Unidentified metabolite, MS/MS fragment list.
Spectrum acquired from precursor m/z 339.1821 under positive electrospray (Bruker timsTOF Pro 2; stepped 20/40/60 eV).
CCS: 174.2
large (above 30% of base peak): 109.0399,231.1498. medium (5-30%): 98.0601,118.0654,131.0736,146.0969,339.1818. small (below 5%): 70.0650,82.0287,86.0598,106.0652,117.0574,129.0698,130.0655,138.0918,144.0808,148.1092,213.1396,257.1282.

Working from [M+H]+: M = 339.1821 - 1.0073 = 338.1748 Da.
My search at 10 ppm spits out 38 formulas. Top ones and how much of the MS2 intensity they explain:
C19H22N4O2 +1.6 ppm, 100%
C16H23FN4O3 -1.8 ppm, 99%
C17H27N2O3P -3.3 ppm, 99%
C12H19FN10O +6.2 ppm, 100%
Candidate C19H22N4O2 preferred (+1.6 ppm, RDBE 11); candidates such as C12H19FN10O achieve the same coverage only with more heteroatom kinds.
Product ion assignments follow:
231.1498 C14H19N2O+, loss of C5H4N2O
146.0969 C10H12N+, loss of C9H11N3O2
138.0918 C8H12NO+, loss of C11H11N3O
131.0736 C9H9N+, loss of C10H14N3O2
118.0654 C8H8N+, loss of C11H15N3O2
109.0399 C5H5N2O+, loss of C14H18N2O
98.0601 C5H8NO+, loss of C14H15N3O
The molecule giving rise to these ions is Cc1[nH]ncc1C(=O)N1CC(CCN2CCCC2=O)c2ccccc21 (C19H22N4O2).
Isomers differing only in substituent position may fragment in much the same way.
